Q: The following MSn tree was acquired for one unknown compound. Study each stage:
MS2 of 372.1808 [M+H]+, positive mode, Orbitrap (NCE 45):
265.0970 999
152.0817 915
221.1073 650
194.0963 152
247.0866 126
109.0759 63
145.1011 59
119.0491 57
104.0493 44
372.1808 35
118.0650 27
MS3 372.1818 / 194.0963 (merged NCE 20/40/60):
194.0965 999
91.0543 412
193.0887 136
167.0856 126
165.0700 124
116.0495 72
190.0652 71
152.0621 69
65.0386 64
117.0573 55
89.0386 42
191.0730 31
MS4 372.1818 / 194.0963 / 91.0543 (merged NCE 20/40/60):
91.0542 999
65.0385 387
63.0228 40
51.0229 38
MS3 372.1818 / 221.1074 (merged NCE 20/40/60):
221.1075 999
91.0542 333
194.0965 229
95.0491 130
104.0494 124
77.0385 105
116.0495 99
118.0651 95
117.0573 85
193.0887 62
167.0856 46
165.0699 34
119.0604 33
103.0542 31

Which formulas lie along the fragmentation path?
C22H22N5O+, minus C7H9N3O gives C15H13N2+
Which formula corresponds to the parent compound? C22H21N5O
Inferred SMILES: C(=O)(Nc1c(CC)ncn1C)c1cc(-c2ccccc2)n(-c2ccccc2)n1
